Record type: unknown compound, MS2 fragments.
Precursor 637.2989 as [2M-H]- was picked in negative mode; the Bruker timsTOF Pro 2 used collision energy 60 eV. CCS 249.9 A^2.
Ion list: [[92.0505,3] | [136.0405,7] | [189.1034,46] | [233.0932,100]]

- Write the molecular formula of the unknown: C16H21N3O4
- What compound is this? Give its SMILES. N(C(=O)C1CCCN1C(=O)NC(C)C)c1cccc(C(=O)O)c1
